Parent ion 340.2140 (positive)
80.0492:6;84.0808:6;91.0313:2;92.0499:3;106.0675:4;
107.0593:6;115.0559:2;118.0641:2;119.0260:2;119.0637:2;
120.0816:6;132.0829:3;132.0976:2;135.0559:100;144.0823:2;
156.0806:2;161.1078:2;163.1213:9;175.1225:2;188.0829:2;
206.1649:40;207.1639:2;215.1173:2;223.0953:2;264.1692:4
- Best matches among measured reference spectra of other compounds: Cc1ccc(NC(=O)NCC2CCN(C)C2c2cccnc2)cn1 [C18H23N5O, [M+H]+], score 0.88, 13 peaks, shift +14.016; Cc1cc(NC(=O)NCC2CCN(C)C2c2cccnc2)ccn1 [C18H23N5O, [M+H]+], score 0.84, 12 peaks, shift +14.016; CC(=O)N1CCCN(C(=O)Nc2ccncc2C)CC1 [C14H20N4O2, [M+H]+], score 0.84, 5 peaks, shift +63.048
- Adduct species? [M+H]+
- What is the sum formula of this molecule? C19H25N5O
- Any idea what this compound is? 3-methyl-3-{[(2R,3S)-1-methyl-2-(pyridin-3-yl)pyrrolidin-3-yl]methyl}-1-(6-methylpyridin-3-yl)urea
- Annotation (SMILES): Cc1ccc(NC(=O)N(C)CC2CCN(C)C2c2cccnc2)cn1
- Instrument: Bruker timsTOF Pro 2
- CE: 20/40/60 eV combined
- CCS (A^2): 186.1
